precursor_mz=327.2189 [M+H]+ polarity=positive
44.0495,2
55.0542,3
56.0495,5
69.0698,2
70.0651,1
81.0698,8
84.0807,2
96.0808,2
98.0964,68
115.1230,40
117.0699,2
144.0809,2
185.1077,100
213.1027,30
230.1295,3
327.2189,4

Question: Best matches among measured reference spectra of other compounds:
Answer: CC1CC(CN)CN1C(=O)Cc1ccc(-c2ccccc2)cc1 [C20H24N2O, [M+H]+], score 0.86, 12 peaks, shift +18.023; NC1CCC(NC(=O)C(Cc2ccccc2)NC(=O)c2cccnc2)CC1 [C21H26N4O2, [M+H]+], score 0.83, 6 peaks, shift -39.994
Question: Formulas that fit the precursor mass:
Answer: C19H26N4O (+2.9 ppm), C15H31FO6 (+3.5 ppm), C9H24F2N10O (+4.2 ppm), C19H34S2 (+4.4 ppm), C11H30N6O3S (+4.9 ppm); 11 CHNOPSFCl formulas within 5 ppm
Question: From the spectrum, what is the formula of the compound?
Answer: C19H26N4O
Question: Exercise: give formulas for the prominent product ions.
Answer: 230.1295 C13H16N3O+, 213.1027 C13H13N2O+, 185.1077 C12H13N2+, 115.1230 C6H15N2+, 98.0964 C6H12N+, 81.0698 C6H9+, 56.0495 C3H6N+, 55.0542 C4H7+
Question: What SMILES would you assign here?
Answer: Cc1cc(C)n(-c2ccc(CC(=O)N3CC(CN)CC3C)cc2)n1
Question: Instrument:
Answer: Orbitrap ID-X
Question: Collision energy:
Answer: NCE 45
